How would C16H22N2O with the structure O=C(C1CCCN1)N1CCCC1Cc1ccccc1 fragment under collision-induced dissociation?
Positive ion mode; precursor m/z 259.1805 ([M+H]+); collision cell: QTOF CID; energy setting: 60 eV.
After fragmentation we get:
68.0496 4 C4H6N+
70.0655 100 C4H8N+
91.0548 51 C7H7+
105.0701 4 C8H9+
115.0547 12 C9H7+
117.0705 14 C9H9+
129.0714 2 C10H9+
130.0782 2 C10H10+
CCS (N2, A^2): 157.9
